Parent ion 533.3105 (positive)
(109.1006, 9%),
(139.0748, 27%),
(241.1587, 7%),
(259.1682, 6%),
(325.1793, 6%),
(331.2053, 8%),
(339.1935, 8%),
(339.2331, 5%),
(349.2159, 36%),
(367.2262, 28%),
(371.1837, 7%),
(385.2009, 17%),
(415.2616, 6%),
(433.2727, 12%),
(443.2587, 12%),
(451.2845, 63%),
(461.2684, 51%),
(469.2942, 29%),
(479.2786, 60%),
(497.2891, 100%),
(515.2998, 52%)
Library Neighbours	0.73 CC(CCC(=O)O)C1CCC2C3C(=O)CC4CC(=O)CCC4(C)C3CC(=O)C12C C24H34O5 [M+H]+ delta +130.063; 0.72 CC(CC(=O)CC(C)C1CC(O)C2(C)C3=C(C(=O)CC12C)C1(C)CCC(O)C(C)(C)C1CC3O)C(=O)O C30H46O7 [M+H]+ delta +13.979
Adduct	[M+H]+
Formula	C30H44O8
Class	Lipids and lipid-like molecules > Prenol lipids
Groups	carboxylic acid; ketone; alcohol; steroid-type tetracycle
Name	Ganoderic Acid G
Smiles	C1(=O)CC(C(C)CC(=O)CC(C)C(=O)O)C2(C)C(O)C(=O)C3=C(C(O)CC4C3(C)CCC(O)C4(C)C)C12C
Main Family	Ganodermataceae
Instrument	Orbitrap ID-X
Collision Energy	NCE 20
